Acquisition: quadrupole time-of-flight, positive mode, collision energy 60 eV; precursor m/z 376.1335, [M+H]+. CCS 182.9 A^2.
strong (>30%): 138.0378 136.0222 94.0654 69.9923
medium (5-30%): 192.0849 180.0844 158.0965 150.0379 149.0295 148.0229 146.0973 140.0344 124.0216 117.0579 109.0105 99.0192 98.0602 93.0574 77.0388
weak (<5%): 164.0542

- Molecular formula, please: C18H21N3O4S
- Which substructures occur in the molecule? amide; imide; urea; thioether; benzene ring
- Compound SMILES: CC1CCN(C(=O)CN2C(=O)C(=O)N(C(C)C)C2=O)c2ccccc2S1
